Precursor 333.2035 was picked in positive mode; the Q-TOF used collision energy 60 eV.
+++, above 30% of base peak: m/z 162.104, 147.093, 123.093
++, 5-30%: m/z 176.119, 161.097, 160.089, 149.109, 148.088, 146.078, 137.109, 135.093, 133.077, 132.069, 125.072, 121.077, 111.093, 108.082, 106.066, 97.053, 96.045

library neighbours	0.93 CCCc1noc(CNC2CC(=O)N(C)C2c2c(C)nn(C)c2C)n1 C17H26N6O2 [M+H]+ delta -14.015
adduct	[M+H]+
formula	C16H24N6O2
rdbe	8
smiles	CCc1noc(CNC2CC(=O)N(C)C2c2c(C)nn(C)c2C)n1
